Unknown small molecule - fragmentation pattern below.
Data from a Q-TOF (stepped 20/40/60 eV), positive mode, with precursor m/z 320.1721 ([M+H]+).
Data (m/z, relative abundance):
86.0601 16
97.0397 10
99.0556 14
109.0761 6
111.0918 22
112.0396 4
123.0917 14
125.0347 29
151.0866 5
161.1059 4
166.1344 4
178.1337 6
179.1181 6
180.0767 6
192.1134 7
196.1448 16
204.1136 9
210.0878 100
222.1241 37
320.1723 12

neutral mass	319.1644
precursor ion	C15H22N5O3+
fragments	222.1241 C11H16N3O2+, 210.0878 C9H12N3O3+, 196.1448 C10H18N3O+, 125.0347 C5H5N2O2+, 123.0917 C7H11N2+, 111.0918 C6H11N2+, 99.0556 C4H7N2O+, 86.0601 C4H8NO+
formula	C15H21N5O3
rdbe	8
groups	urea, pyrazole
smiles	c1(C)nn(C)c(C)c1C1OCCC1NC(=O)Nc1cc(C)on1
name	3-(5-methyl-1,2-oxazol-3-yl)-1-[(2R,3S)-2-(1,3,5-trimethyl-1H-pyrazol-4-yl)oxolan-3-yl]urea
